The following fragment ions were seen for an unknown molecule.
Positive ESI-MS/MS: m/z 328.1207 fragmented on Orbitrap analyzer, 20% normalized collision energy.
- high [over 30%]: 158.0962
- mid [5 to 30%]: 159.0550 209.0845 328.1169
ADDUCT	[M+H]+
FORMULA	C18H18ClN3O
SMILES	Cc1cc2cc(CNC(=O)Nc3ccc(Cl)cc3)ccc2n1C
